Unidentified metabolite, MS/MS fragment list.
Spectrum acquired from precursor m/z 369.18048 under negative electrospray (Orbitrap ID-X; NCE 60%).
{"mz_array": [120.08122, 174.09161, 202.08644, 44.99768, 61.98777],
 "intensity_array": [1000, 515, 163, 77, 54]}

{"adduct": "[M+HCOO]-", "fragments": "202.08644 C12H12NO2-, 174.09161 C11H12NO-, 120.08122 C8H10N-", "formula": "C20H24N2O2", "name": "N,N'-bis(3,5-dimethylphenyl)butanediamide", "smiles": "C(CC(=O)Nc1cc(C)cc(C)c1)C(=O)Nc1cc(C)cc(C)c1"}
